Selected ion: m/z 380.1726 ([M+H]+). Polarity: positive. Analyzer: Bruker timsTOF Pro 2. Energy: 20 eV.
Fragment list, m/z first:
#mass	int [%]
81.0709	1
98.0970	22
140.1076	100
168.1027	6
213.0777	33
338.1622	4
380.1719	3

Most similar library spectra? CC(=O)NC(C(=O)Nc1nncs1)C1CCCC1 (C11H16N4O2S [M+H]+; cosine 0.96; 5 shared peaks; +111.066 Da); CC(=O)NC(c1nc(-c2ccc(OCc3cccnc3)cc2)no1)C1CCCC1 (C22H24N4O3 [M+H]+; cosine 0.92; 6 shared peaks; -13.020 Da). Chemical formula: C20H21N5O3. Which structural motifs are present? amide, benzene ring, pyrimidine. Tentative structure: CC(=O)NC(c1nc(-c2ccc(Oc3ncccn3)cc2)no1)C1CCCC1. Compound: N-[cyclopentyl({3-[4-(pyrimidin-2-yloxy)phenyl]-1,2,4-oxadiazol-5-yl})methyl]acetamide.
